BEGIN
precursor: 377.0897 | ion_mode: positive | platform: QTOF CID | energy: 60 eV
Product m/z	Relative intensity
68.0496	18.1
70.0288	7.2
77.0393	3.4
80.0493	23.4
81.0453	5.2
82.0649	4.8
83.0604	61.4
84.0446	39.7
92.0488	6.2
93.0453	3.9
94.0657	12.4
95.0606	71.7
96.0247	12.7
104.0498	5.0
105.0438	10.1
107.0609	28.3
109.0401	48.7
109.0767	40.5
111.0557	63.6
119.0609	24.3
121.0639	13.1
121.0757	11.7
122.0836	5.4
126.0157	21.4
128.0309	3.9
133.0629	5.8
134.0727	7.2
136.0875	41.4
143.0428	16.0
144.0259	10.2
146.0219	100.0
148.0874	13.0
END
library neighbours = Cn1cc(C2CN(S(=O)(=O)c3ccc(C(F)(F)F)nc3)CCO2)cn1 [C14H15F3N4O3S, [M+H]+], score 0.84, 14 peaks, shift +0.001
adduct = [M+H]+
formula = C14H15F3N4O3S
rdbe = 8
groups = sulfonamide; pyridine; pyrazole; trifluoromethyl
smiles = Cn1cc(C2OCCC2NS(=O)(=O)c2ccc(C(F)(F)F)nc2)cn1
